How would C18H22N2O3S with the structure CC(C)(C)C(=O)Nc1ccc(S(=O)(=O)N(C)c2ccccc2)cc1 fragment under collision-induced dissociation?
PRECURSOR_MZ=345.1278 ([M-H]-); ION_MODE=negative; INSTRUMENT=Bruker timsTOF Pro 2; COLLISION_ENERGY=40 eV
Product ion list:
mz,intensity
118.030,14
134.025,8
175.101,100
181.993,5
191.096,7
